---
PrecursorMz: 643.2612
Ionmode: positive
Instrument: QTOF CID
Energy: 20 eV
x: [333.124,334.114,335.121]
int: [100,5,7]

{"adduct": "[2M+Na]+", "formula": "C15H22N2O3S"}
